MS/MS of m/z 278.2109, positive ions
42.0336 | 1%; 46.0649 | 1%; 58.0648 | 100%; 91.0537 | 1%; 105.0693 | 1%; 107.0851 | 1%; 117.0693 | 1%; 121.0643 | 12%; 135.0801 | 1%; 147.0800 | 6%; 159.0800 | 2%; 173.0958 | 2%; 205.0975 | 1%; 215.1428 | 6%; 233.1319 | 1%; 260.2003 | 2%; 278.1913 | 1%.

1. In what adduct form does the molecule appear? [M+H]+
2. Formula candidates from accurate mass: C12H28ClN5 (+1.1 ppm), C17H27NO2 (-2.0 ppm), C10H24FN7O (+3.6 ppm), C10H27N7S (-4.5 ppm)
3. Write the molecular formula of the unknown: C17H27NO2
4. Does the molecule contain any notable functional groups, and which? alcohol; methoxy; tertiary amine; benzene ring
5. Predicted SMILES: COc1ccc(C(CN(C)C)C2(O)CCCCC2)cc1
6. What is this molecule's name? venlafaxine
7. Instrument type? Orbitrap ID-X
8. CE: 30% (normalized)
